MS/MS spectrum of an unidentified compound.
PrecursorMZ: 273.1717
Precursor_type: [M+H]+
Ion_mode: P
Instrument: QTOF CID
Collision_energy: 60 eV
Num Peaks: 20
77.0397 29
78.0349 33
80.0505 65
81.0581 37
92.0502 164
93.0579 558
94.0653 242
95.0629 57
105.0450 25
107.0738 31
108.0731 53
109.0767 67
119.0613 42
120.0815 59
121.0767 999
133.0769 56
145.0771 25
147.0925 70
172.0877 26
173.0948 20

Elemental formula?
C15H20N4O
Identify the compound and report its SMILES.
n1cc(C2CN(c3ccnc(C)c3)CC2CO)cn1C
